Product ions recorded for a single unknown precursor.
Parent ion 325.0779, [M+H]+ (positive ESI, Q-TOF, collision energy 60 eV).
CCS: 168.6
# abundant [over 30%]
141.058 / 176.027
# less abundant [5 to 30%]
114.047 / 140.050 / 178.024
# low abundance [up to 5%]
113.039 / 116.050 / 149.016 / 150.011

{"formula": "C15H17ClN2O2S", "smiles": "CC1CN(Cc2ccc(Cl)c3cccnc23)CCS1(=O)=O"}
